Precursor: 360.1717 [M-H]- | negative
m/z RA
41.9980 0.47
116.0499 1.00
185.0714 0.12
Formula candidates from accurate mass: C22H23N3O2 (-0.1 ppm), C17H26F3N3S (-2.7 ppm), C13H29ClFN3O5 (+2.8 ppm), C10H26F2N7O3P (-3.6 ppm); 26 CHNOPSFCl formulas within 5 ppm. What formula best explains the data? C22H23N3O2. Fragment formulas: 185.0714 C11H9N2O-, 116.0499 C8H6N-, 41.9980 CNO-. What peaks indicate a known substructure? 41.9980 = cyanate. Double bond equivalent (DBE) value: 13. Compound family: Indolecarboxylic acids and derivatives. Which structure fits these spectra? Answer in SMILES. COCCn1c(C(=O)NCCc2c[nH]c3ccccc23)cc2ccccc21. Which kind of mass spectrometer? Orbitrap ID-X. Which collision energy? NCE 60.
